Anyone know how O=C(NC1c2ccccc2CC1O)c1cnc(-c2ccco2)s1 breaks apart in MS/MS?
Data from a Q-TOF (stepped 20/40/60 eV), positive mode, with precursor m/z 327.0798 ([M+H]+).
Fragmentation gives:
80.050 4
97.011 4
123.015 8 C6H5NS+
124.022 43 C6H6NS+
152.018 32 C7H6NOS+
167.028 3 C7H7N2OS+
195.023 44
327.081 100 C17H15N2O3S+
CCS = 180.3
